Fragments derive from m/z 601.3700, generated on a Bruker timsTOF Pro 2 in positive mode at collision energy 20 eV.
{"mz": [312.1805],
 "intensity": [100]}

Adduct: [2M+Na]+
Neutral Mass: 289.1903
Formula: C15H23N5O
